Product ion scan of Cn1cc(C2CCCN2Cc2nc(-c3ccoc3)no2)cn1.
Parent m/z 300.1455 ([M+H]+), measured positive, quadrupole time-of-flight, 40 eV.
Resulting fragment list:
mz,intensity,formula
83.0479,6,
91.0559,6,
92.0494,7,C6H6N+
95.0602,59,C5H7N2+
120.0678,6,C7H8N2+
133.0755,9,C8H9N2+
135.0926,100,C8H11N2+
147.0927,6,C9H11N2+
198.0957,6,
